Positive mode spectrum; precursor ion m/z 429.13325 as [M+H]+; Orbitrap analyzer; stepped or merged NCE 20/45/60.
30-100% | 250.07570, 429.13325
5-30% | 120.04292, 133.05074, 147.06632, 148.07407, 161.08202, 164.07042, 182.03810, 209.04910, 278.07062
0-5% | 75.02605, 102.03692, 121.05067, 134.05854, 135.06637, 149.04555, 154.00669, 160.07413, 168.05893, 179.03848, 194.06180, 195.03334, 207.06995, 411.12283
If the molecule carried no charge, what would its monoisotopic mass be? 428.1267. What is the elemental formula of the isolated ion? C19H21N6O4S+. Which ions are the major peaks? 250.07570 C10H12N5OS+, 164.07042 C9H10NO2+, 120.04292 C5H4N4+. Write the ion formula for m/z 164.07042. C9H10NO2+. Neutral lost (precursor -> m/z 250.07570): C9H9NO3. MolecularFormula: C19H20N6O4S. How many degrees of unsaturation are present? 13. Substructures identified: amide; thioether; benzene ring. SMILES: O=C(Cn1nc2c(N3CCSCC3)nccn2c1=O)Nc1ccc2c(c1)OCCO2.
